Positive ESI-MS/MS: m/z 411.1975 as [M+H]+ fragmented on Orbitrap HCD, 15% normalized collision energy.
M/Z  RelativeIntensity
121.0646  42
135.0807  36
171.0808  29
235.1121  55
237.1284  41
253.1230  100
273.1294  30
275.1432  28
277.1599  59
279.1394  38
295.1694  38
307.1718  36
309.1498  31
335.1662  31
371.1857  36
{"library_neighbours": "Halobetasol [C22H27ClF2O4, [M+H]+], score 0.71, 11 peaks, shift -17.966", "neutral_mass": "410.1905", "formula": "C22H28F2O5", "fragments": "277.1599 C17H22FO2+, 253.1230 C14H18FO3+, 121.0646 C8H9O+", "class": "Lipids and lipid-like molecules > Steroids and steroid derivatives > Hydroxysteroids", "smiles": "OC1(C(=O)CO)C(C)CC2C3CC(F)C4=CC(=O)C=CC4(C)C3(F)C(O)CC21C"}
